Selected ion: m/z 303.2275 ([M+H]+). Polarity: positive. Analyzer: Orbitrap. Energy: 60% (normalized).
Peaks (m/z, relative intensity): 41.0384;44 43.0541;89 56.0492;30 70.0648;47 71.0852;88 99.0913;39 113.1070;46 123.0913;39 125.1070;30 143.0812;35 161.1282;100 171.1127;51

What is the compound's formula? C15H30N2O4. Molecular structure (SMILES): CCOC(=O)N1CCN(CC(O)COC(C)(C)CC)CC1.
